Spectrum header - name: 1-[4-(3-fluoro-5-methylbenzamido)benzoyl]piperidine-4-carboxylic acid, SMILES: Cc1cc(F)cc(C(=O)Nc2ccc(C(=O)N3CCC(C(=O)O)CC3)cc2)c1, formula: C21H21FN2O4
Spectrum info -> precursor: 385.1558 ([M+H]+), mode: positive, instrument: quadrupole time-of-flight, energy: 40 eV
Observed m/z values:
Tall (>30%) at m/z 121.029,137.040,256.077.
Medium (5-30%) at m/z 109.045.
Short (<5%) at m/z 136.056.
